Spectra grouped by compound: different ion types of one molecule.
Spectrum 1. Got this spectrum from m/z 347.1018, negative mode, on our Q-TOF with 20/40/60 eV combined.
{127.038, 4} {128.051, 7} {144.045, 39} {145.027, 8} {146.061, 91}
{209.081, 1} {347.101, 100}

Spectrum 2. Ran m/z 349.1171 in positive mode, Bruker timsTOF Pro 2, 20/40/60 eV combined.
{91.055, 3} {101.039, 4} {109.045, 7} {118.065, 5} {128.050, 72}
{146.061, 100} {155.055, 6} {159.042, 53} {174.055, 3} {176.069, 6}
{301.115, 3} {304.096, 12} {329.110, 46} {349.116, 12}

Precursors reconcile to 348.1091 from 347.1018 as [M-H]-; 348.1098 from 349.1171 as [M+H]+.
- Formula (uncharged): C18H15F3N2O2
- What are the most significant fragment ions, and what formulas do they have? from the [M+H]+ precursor, 329.110 C18H15F2N2O2+, 304.096 C17H13F3NO+, 159.042 C8H6F3+, 146.061 C9H8NO+, 128.050 C9H6N+
- Proposed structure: O=C1CC(C(=O)NCc2ccc(C(F)(F)F)cc2)c2ccccc2N1
